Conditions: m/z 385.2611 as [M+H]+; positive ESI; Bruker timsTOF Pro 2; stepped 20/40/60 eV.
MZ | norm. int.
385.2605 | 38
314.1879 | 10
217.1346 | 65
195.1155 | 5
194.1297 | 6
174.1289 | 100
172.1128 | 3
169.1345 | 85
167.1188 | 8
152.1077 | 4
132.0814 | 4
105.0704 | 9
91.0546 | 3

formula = C22H32N4O2
groups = lactam, tertiary amine, urea, benzene ring, piperidine, pyrrolidine
smiles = CN1CCC2(CCN(C(=O)NC(CN3CCCC3)c3ccccc3)CC2)C1=O
